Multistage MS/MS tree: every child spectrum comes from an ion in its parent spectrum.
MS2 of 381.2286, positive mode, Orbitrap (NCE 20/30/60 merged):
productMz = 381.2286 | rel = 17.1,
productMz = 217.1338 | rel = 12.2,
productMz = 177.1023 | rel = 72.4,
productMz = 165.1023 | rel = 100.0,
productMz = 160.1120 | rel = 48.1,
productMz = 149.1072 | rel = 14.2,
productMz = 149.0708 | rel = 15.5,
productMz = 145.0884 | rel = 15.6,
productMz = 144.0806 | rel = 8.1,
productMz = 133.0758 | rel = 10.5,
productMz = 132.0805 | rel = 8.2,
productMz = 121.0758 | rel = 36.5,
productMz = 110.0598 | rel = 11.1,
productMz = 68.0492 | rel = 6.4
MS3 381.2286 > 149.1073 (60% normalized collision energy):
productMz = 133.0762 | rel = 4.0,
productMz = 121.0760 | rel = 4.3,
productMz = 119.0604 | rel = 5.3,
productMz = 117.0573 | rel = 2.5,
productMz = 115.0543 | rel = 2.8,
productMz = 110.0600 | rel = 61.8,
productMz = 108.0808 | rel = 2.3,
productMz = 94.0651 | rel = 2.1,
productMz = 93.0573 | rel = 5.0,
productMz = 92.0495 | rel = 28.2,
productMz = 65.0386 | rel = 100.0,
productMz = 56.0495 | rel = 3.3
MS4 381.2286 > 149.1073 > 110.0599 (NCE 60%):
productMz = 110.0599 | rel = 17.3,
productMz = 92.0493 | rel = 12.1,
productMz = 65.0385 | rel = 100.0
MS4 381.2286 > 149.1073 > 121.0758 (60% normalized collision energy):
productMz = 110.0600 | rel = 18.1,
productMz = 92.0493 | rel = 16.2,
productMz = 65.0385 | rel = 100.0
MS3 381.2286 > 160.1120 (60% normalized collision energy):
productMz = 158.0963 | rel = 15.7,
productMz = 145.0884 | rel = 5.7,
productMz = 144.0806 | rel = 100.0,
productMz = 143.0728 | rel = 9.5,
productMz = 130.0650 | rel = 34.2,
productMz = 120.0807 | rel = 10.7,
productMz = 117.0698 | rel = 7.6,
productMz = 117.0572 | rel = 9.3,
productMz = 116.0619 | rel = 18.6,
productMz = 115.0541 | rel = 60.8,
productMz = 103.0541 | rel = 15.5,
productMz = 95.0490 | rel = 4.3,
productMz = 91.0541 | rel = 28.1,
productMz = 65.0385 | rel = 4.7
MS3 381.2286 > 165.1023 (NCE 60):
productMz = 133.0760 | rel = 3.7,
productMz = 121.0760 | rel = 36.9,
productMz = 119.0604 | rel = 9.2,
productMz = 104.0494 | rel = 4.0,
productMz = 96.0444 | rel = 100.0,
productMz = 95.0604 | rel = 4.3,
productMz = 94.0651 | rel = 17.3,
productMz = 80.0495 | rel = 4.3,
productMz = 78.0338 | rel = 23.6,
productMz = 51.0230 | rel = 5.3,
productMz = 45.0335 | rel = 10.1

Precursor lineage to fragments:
C22H29N4O2+ -(C13H16N2O2)-> C9H13N2+ -(C2H4)-> C7H9N2+
C22H29N4O2+ -(C11H15N3O2)-> C11H14N+
C22H29N4O2+ -(C13H16N2O)-> C9H13N2O+
- State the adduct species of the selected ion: [M+H]+
- What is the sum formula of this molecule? C22H28N4O2
- Write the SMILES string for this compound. CN(C)c1ccc(C2(C(=O)NCc3cccnc3N3CCOCC3)CC2)cc1
